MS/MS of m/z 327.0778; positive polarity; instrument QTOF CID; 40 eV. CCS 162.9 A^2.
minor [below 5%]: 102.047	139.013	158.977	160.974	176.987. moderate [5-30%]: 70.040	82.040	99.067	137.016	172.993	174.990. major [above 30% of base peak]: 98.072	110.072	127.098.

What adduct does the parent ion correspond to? [M+H]+
Give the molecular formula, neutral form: C14H16Cl2N4O
In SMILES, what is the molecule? CCn1cnnc1CNC(=O)CCc1cccc(Cl)c1Cl
